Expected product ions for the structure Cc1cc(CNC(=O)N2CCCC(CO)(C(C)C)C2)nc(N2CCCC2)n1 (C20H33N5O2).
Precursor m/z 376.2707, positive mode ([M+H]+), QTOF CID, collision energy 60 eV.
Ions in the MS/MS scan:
70.0655/7 81.0702/6 82.0657/7 84.0813/5 107.0606/8 148.0876/10 161.0952/7 176.1188/100 177.0777/27 191.1302/5 217.1094/11 219.1248/82
